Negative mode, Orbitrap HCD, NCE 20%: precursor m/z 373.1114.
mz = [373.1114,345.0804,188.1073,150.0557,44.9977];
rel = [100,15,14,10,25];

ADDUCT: [M-H]-
CANDIDATE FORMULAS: C20H20ClFN2O2 (-2.8 ppm), C13H19FN6O4S (+3.8 ppm), C16H16ClFN8 (+4.4 ppm); 62 CHNOPSFCl formulas within 5 ppm
FORMULA: C20H20ClFN2O2
NEUTRAL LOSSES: C2H4 (ethylene) to 345.0804
SMILES: CC(=O)Nc1ccc(C2(C(=O)NCc3ccc(F)c(Cl)c3)CCC2)cc1
NAME: N-[(3-CHLORO-4-FLUOROPHENYL)METHYL]-1-(4-ACETAMIDOPHENYL)CYCLOBUTANE-1-CARBOXAMIDE
